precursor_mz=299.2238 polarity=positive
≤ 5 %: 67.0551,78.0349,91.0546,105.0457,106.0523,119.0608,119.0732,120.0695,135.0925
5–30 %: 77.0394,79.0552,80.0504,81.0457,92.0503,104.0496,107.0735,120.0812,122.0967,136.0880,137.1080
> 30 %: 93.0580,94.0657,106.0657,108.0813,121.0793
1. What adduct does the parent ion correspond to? [M+H]+
2. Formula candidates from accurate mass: C15H27FN4O (-1.2 ppm), C18H26N4 (+2.6 ppm), C17H31ClN2 (-3.5 ppm), C8H24F2N10 (+3.9 ppm), C12H28F2N4O2 (-5.1 ppm); 7 CHNOPSFCl formulas within 10 ppm
3. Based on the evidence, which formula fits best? C18H26N4
4. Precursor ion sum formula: C18H27N4+
5. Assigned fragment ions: 137.1080 C8H13N2+; 122.0967 C8H12N+; 108.0813 C7H10N+; 107.0735 C7H9N+; 106.0657 C7H8N+; 94.0657 C6H8N+; 93.0580 C6H7N+; 77.0394 C6H5+
6. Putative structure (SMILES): CCc1ccc(CNC2CCCc3cnn(C(C)C)c32)cn1
7. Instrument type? Bruker timsTOF Pro 2
8. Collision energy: 60 eV
9. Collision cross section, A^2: 168.7
